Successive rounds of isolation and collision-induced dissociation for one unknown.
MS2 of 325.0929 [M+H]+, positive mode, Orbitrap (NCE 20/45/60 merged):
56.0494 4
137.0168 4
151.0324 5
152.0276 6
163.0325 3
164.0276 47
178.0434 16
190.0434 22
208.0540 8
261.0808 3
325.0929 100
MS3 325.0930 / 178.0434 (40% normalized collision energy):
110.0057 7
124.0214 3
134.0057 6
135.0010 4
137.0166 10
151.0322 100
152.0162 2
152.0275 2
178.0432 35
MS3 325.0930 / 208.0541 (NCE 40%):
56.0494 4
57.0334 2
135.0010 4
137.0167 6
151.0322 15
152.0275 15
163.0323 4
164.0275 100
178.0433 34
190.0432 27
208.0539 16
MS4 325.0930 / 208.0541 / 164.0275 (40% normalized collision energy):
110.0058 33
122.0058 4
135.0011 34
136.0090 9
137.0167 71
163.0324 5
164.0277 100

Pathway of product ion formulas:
C14H15F2N4OS+, minus C6H7F2NO gives C8H8N3S+
{"formula": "C14H14F2N4OS", "smiles": "O=C(NC1CN(c2ncnc3ccsc23)C1)C1CC(F)(F)C1"}
